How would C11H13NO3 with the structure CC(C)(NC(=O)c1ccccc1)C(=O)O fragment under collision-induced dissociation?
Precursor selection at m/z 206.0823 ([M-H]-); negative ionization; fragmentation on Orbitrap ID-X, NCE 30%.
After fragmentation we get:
over 30%: [206.0814 / 162.0917]
5 to 30%: [120.0449 / 85.0289 / 41.9981]
